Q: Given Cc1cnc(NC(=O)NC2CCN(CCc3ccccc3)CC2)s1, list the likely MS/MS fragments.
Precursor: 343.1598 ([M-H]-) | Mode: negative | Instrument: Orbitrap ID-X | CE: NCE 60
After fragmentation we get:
41.0140 999 CHN2-
79.0298 55 C4H3N2-
86.0066 62 C3H4NS-
97.9939 147 C3H2N2S-
113.0173 825 C4H5N2S-
